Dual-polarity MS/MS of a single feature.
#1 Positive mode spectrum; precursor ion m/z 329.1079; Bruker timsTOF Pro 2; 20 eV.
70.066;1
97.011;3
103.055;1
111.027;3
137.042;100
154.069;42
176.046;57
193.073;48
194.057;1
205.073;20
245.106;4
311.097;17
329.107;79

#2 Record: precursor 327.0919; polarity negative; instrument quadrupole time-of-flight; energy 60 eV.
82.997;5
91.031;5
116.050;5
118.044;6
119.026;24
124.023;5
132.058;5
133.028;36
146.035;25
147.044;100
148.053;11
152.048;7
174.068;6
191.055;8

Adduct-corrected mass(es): 328.1006 from 329.1079 as [M+H]+; 328.0992 from 327.0919 as [M-H]-.
Formula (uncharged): C16H16N4O2S. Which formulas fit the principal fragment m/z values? from the [M+H]+ precursor, 205.073 C9H9N4O2+; 193.073 C8H9N4O2+; 176.046 C8H6N3O2+; 154.069 C8H12NS+; 137.042 C8H9S+. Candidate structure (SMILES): Cn1ncc2c(O)c(C(=O)N3CCCC3c3cccs3)cnc21.
